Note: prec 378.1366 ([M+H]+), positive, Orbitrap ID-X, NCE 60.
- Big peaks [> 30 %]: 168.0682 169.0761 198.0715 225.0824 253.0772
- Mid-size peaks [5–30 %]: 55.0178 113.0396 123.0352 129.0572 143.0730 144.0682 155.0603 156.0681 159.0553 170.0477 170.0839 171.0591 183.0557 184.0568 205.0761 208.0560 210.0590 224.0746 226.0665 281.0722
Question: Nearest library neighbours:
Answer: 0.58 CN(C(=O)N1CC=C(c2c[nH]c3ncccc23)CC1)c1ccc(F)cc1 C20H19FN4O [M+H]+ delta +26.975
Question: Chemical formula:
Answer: C20H16FN5O2
Question: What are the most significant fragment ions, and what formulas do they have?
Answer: 253.0772 C15H10FN2O+, 225.0824 C14H10FN2+, 205.0761 C14H9N2+, 169.0761 C11H9N2+, 155.0603 C10H7N2+
Question: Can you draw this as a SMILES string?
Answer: O=C(CCn1ccnn1)Nc1ccc(Oc2ccc(F)cc2)c2ccncc12
